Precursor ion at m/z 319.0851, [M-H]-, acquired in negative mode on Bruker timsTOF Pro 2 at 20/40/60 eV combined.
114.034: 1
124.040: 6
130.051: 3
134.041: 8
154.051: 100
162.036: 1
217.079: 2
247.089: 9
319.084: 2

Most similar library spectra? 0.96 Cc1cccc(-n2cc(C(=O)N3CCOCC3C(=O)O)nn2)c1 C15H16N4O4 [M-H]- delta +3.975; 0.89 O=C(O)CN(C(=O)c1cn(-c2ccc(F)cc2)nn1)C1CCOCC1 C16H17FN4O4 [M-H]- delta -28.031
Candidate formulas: C14H13FN4O4 (+0.9 ppm), C9H13F5N4O3 (+5.0 ppm), C8H18ClFN4O6 (+7.8 ppm); 75 CHNOPSFCl formulas within 10 ppm
Elemental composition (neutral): C14H13FN4O4
Which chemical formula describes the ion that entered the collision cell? C14H12FN4O4-
Structure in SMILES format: O=C(O)C1COCCN1C(=O)c1cn(-c2ccc(F)cc2)nn1
